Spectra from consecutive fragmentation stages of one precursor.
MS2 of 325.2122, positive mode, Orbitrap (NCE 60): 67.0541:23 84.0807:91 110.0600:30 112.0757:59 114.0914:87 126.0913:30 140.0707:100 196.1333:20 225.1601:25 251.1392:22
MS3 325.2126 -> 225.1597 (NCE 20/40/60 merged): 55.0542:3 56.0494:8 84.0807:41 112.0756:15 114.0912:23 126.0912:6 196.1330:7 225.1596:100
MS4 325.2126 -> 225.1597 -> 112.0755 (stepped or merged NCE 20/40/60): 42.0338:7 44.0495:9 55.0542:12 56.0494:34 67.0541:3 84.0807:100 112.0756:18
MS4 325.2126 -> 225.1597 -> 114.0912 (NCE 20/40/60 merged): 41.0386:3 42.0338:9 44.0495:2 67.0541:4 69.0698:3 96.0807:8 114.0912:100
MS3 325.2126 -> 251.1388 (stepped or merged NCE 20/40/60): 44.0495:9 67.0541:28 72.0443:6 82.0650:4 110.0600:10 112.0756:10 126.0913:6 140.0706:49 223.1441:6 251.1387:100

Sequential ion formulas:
C17H29N2O4+ -(C5H8O2)-> C12H21N2O2+ -(C6H11NO)-> C6H10NO+
C17H29N2O4+ -(C5H8O2)-> C12H21N2O2+ -(C6H9NO)-> C6H12NO+
C17H29N2O4+ -(C4H10O)-> C13H19N2O3+
adduct: [M+H]+
formula: C17H28N2O4
smiles: CC(C)(C)OC(=O)N1CCCC(C(=O)N2CC3COCC3C2)C1
